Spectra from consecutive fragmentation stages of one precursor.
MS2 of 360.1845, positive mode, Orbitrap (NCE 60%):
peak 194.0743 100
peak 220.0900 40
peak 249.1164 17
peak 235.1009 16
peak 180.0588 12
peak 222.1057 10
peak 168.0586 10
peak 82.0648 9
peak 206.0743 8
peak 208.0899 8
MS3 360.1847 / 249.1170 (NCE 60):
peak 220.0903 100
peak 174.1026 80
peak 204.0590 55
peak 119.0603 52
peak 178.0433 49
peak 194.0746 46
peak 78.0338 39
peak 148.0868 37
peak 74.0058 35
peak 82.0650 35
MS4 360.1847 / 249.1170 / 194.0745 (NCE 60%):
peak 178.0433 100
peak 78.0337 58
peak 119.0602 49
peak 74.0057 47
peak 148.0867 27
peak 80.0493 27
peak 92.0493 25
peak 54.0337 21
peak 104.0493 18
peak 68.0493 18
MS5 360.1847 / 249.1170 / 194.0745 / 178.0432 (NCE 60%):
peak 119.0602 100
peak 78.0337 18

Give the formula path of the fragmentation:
C18H26N5OS+, minus C6H9NO gives C12H17N4S+, minus C3H5N gives C9H12N3S+, minus CH4 gives C8H8N3S+
adduct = [M+H]+
formula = C18H25N5OS
smiles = CSc1nc(C2CCC2)cc(N2CCN(Cc3cc(C)on3)CC2)n1
